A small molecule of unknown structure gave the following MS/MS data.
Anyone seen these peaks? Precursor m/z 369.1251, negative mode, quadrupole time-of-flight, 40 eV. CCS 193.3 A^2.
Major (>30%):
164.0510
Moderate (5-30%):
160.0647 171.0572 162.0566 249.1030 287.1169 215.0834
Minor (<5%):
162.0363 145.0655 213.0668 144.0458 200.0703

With [M-H]- as the ion type, we get M = 369.1251 + 1.0073 = 370.1324.
Elemental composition C20H19FN2O4 (-1.4 ppm, RDBE 12), picked from 106 formulas within 10 ppm.
Formulas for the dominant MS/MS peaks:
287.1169 C19H15N2O-, loss of CH3FO3
249.1030 C16H13N2O-, loss of C4H5FO3
213.0668 C12H9N2O2-, loss of C8H9FO2
164.0510 C12H6N-, loss of C8H12FNO4
162.0566 C9H8NO2-, loss of C11H10FNO2
162.0363 C9H5FNO-, loss of C11H13NO3
160.0647 C9H8N2O-, loss of C11H10FO3
145.0655 C10H9O-, loss of C10H9FN2O3
144.0458 C9H6NO-, loss of C11H12FNO3
Hence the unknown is Fc1ccc2c(c1)CCC(=O)N2CCC(=O)NCc1ccc(C(=O)O)cc1, corresponding to C20H19FN2O4.
